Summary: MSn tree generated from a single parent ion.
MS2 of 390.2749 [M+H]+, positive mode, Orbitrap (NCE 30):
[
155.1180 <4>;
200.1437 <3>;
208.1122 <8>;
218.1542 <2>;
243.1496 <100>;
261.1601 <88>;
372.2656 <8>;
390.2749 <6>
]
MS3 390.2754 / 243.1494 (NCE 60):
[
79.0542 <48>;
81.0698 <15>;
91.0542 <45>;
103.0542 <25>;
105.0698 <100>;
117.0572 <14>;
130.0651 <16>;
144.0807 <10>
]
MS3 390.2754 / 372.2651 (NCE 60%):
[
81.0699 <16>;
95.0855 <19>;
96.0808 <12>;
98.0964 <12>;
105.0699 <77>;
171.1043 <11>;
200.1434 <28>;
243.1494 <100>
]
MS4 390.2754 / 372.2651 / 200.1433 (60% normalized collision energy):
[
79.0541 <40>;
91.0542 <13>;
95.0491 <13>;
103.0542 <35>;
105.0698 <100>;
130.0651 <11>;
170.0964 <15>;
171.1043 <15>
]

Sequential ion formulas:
C22H36N3O3+, minus C7H17NO2 gives C15H19N2O+
C22H36N3O3+, minus H2O gives C22H34N3O2+, minus C8H16N2O2 gives C14H18N+
Question: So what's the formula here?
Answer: C22H35N3O3
Question: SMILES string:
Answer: CC1CC(CNC(=O)NCC2CCN(CC(O)c3ccccc3)CC2)CCO1
